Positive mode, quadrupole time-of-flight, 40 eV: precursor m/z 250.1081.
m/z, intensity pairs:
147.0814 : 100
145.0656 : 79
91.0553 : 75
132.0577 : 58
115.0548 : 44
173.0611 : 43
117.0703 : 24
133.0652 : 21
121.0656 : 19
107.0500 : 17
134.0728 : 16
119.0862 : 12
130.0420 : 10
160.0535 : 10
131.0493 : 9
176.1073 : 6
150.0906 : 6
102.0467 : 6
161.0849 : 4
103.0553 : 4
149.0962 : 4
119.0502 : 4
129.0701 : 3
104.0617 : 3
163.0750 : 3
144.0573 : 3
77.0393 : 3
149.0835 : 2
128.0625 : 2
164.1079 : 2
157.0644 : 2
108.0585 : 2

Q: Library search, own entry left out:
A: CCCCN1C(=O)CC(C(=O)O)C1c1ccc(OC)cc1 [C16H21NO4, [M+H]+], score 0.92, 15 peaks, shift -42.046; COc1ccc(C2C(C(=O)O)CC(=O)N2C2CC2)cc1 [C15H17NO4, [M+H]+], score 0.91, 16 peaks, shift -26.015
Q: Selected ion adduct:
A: [M+H]+
Q: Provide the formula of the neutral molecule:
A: C13H15NO4
Q: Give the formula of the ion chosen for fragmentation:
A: C13H16NO4+
Q: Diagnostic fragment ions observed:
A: 91.0553 = benzyl/tropylium
Q: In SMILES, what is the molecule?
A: COc1ccc(C2C(C(=O)O)CC(=O)N2C)cc1
